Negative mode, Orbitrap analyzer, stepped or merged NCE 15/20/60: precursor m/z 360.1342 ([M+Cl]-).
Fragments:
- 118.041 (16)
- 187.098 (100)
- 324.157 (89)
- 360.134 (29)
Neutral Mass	325.1651
Formula	C16H19N7O
Fragments	324.157 C16H18N7O-; 187.098 C10H11N4-; 118.041 C6H4N3-
Smiles	CCn1cc(NC(=O)N2CCN(c3ccc(C#N)cn3)CC2)cn1
